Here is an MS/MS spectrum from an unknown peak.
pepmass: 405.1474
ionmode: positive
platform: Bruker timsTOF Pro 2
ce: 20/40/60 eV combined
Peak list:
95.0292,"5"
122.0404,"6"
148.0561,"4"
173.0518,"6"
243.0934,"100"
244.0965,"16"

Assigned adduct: [M+H]+. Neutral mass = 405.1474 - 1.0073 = 404.1401 Da.
There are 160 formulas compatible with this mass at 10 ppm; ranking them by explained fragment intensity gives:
C13H19ClF2N10O +0.3 ppm, 100%
C12H28N4O7S2 +0.5 ppm, 100%
C21H17FN6O2 +1.0 ppm, 100%
C16H20F4N6S -1.2 ppm, 100%
C18H18F2N6O3 -1.8 ppm, 100%
Explained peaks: C21H17FN6O2 ties C12H28N4O7S2. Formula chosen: C21H17FN6O2 (+1.0 ppm, RDBE 16).
With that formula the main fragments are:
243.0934 C14H12FN2O+, loss of C7H6N4O
173.0518 C10H6FN2+, loss of C11H12N4O2
95.0292 C6H4F+, loss of C15H14N6O2
Likely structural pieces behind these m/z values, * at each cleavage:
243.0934 *C(=O)c1nn(-c2ccc(F)cc2)c2c1CCCC2
95.0292 *c1ccc(F)cc1
The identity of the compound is O=C(Oc1ccc(-n2cnnn2)cc1)c1nn(-c2ccc(F)cc2)c2c1CCCC2, formula C21H17FN6O2.
